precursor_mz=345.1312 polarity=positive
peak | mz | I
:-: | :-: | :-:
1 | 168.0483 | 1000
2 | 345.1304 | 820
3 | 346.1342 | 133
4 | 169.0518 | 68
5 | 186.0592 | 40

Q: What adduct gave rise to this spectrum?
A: [M+H]+
Q: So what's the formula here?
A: C15H24N2O3S2
Q: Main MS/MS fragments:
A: 186.0592 C8H12NO2S+; 168.0483 C8H10NOS+
Q: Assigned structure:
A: CCCN(C(=O)c1csc(C(C)(C)C)n1)C1CCS(=O)(=O)C1
Q: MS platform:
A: Bruker timsTOF Pro 2
Q: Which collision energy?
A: 20 eV
